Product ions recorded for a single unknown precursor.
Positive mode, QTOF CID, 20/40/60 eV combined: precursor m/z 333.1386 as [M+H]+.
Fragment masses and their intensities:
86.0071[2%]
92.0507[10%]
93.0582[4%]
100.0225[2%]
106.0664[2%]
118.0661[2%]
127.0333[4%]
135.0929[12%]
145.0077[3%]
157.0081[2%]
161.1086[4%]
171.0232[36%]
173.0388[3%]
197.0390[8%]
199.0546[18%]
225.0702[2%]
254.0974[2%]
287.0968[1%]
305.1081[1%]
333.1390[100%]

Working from [M+H]+: M = 333.1386 - 1.0073 = 332.1313 Da.
Got 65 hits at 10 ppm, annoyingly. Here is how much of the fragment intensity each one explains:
C13H21FN4O3S -1.6 ppm, 100%
C16H20N4O2S +1.9 ppm, 100%
C14H25N2O3PS -3.1 ppm, 100%
C15H25ClN2O2S -3.6 ppm, 100%
C11H21ClN8S +4.5 ppm, 98%
Equal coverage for C16H20N4O2S and C13H21FN4O3S in the MS/MS; the formula we report is C16H20N4O2S (+1.9 ppm, RDBE 9).
MS2 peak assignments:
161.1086 C10H13N2+, loss of C6H8N2O2S
135.0929 C8H11N2+, loss of C8H10N2O2S
127.0333 C5H7N2S+, loss of C11H14N2O2
93.0582 C6H7N+, loss of C10H14N3O2S
92.0507 C6H6N+, loss of C10H15N3O2S
Fragmentation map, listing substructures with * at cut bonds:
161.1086 *CCN(CC*)Cc1ccccn1
93.0582 *Cc1ccccn1
92.0507 *Cc1ccccn1
The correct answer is ethyl 2-{4-[(pyridin-2-yl)methyl]piperazin-1-yl}-1,3-thiazole-5-carboxylate, C16H20N4O2S, SMILES CCOC(=O)c1cnc(N2CCN(Cc3ccccn3)CC2)s1.
